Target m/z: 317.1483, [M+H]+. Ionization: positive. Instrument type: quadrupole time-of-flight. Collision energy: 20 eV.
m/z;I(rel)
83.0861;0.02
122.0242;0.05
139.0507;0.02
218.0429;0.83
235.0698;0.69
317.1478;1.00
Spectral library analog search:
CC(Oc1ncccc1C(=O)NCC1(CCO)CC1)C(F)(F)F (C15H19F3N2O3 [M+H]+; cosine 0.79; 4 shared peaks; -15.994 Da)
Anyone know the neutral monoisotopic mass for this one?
316.1399
Identify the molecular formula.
C15H19F3N2O2
What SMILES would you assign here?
CC(Oc1ncccc1C(=O)NCC1(C)CCC1)C(F)(F)F
